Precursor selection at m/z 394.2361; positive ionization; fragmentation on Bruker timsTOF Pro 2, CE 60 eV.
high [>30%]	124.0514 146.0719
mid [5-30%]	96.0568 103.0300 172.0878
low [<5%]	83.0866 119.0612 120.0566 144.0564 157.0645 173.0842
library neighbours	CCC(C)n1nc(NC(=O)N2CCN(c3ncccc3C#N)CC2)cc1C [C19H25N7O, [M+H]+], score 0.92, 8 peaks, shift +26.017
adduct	[M+H]+
candidate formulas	C18H36FN3OS2 (+1.1 ppm), C21H27N7O (+2.8 ppm), C18H33F2N3O2S (+6.8 ppm), C21H32FN3OS (+9.7 ppm); 45 CHNOPSFCl formulas within 10 ppm
formula	C21H27N7O
fragments	172.0878 C10H10N3+; 146.0719 C8H8N3+; 124.0514 C5H6N3O+; 103.0300 C6H3N2+; 96.0568 C4H6N3+
smiles	c1nc(N2CCN(C(=O)Nc3cc(C)n(C4CCCCC4)n3)CC2)ccc1C#N
